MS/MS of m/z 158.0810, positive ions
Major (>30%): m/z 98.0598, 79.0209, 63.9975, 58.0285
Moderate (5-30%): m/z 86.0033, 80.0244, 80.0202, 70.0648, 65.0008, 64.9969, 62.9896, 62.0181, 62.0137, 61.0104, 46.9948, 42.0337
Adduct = [M+H]+
Formula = C7H11NO3
Precursor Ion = C7H12NO3+
Name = 2-(1-methyl-5-oxopyrrolidin-2-yl)acetic acid
Smiles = CN1C(=O)CCC1CC(=O)O
Instrument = Orbitrap ID-X
Collision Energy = NCE 60%
